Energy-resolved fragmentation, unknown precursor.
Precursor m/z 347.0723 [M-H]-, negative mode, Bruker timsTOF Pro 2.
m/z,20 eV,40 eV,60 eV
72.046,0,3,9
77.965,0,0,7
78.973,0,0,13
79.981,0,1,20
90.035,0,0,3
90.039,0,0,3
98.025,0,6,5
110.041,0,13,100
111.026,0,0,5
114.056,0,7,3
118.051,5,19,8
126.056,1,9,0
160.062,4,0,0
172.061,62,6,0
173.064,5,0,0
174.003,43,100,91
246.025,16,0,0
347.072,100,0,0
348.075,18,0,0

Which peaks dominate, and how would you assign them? 174.003 C6H5FNO2S-; 172.061 C7H10NO4-; 118.051 C4H8NO3-; 79.981 H2NO2S-; 78.973 HNO2S-
Determine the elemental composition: C13H17FN2O6S
Molecular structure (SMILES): CC(O)(CNC(=O)CCNS(=O)(=O)c1ccc(F)cc1)C(=O)O
Record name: 3-[3-(4-fluorobenzenesulfonamido)propanamido]-2-hydroxy-2-methylpropanoic acid
